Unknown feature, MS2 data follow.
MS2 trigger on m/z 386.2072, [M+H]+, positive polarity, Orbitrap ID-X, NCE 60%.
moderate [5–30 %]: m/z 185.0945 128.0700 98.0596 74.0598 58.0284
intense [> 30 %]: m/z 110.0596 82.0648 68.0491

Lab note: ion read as [M+H]+, so M = 386.2072 - 1.0073 = 385.1999 Da.
Formula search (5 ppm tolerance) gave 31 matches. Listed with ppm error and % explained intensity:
C21H27N3O4 -0.6 ppm, 100%
C15H28N7O3P +2.1 ppm, 100%
C14H27N9O2S -2.4 ppm, 100%
C16H27F4N3O3 +2.8 ppm, 100%
Tied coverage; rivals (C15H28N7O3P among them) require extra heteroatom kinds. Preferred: C21H27N3O4, -0.6 ppm, RDBE 10.
Explaining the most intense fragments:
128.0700 C6H10NO2+, loss of C15H18N2O2
110.0596 C6H8NO+, loss of C15H20N2O3
98.0596 C5H8NO+, loss of C16H20N2O3
82.0648 C5H8N+, loss of C16H20N2O4
74.0598 C3H8NO+, loss of C18H20N2O3
68.0491 C4H6N+, loss of C17H22N2O4
58.0284 C2H4NO+, loss of C19H24N2O3
So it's C1C(O)C(CC(=O)NC)CN1C(=O)NCCc1ccc(OC)c2ccccc12, which fits C21H27N3O4.
